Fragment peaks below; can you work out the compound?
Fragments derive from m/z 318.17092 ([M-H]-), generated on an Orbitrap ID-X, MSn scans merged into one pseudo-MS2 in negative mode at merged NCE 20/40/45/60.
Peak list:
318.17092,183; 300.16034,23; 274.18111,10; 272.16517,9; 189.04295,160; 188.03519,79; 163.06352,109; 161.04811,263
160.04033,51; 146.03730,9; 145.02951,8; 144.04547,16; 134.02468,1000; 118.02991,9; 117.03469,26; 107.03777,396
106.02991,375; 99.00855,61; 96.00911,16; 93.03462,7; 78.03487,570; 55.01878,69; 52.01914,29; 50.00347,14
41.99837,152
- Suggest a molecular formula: C18H25NO4
- What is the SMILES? O=C(O)CCC(=O)Nc1ccc(OCCC2CCCCC2)cc1
